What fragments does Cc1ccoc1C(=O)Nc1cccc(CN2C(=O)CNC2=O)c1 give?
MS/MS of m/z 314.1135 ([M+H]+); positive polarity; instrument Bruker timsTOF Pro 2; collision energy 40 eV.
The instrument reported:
mz 77.039; rel 27
mz 104.050; rel 29
mz 109.029; rel 134
mz 130.066; rel 34
mz 132.045; rel 999
mz 143.074; rel 41
mz 144.081; rel 37
mz 156.081; rel 42
mz 158.061; rel 235
mz 158.097; rel 39
mz 168.081; rel 31
mz 184.076; rel 37
mz 186.092; rel 307
